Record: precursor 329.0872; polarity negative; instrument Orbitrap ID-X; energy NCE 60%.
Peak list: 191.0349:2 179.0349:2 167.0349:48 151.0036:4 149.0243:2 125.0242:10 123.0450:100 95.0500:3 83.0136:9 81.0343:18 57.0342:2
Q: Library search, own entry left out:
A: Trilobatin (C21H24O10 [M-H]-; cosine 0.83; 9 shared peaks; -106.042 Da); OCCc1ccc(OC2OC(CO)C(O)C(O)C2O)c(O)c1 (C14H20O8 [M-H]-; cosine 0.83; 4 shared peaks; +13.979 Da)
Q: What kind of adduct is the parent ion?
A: [M-H]-
Q: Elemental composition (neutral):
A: C14H18O9
Q: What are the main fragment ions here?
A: 167.0349 C8H7O4-; 151.0036 C7H3O4-; 125.0242 C6H5O3-; 123.0450 C7H7O2-; 95.0500 C6H7O-; 83.0136 C4H3O2-; 81.0343 C5H5O-
Q: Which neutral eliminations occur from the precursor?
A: C6H10O5 (an anhydrohexose) to 167.0349
Q: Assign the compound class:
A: Organic oxygen compounds > Organooxygen compounds > Carbohydrates and carbohydrate conjugates
Q: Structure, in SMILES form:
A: Oc1cc(OC2OC(CO)C(O)C(O)C2O)cc(O)c1C(C)=O
Q: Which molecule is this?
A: Phloracetophenone 4'-O-glucoside
Q: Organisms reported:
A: Rhododendron ferrugineum, Bursera simaruba
